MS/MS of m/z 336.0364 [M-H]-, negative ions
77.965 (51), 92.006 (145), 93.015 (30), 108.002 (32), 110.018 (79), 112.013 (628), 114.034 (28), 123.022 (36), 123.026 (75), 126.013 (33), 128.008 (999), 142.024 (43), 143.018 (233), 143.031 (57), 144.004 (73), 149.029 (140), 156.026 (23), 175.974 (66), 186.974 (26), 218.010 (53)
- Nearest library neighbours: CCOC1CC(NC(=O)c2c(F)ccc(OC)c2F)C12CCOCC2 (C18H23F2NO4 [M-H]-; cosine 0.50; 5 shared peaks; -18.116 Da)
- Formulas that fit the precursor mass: C12H13F2NO6S (+1.5 ppm), C19H7N5S (+4.3 ppm), C10H8ClF4N7 (-8.6 ppm), C8H15ClF2N3O5P (+9.2 ppm); 99 CHNOPSFCl formulas within 10 ppm
- Best-fit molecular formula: C12H13F2NO6S
- Groups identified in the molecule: carboxylic acid; methoxy; sulfonamide; benzene ring; morpholine; aryl fluoride
- Structure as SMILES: COc1cc(F)c(S(=O)(=O)N2CCOC(C(=O)O)C2)cc1F
- Instrument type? Bruker timsTOF Pro 2
- Which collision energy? 60 eV
- CCS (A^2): 159.1
